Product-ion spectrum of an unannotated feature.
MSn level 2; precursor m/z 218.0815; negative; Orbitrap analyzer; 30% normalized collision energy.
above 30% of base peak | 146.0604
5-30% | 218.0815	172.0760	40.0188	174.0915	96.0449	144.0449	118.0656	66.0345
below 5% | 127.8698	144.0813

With [M-H]- as the ion type, we get M = 218.0815 + 1.0073 = 219.0888.
A 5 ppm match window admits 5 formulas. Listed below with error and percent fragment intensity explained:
C7H14ClN5O +0.4 ppm, 15%
C6H14N5O2P +1.2 ppm, 78%
C7H13F4NO2 +2.4 ppm, 0%
C10H15F2NS -2.5 ppm, 14%
C12H13NO3 -3.5 ppm, 98%
The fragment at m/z 118.0656 argues against C6H14N5O2P, since only C12H13NO3 gives a fit, namely C8H8N-.
Fragment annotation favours C12H13NO3, with a -3.5 ppm error and RDBE of 7.
Sub-formulas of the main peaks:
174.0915 C11H12NO-, loss of carbon dioxide (CO2)
172.0760 C11H10NO-, loss of formic acid (or H2O + CO) (CH2O2)
146.0604 C9H8NO-, loss of C3H4O2
144.0449 C9H6NO-, loss of C3H6O2 (methyl acetate or propionic acid)
118.0656 C8H8N-, loss of C4H4O3
96.0449 C5H6NO-, loss of C7H6O2
40.0188 C2H2N-, loss of C10H10O3
Annotation: c1ccccc1C(=O)N1CCCC1C(=O)O, C12H13NO3
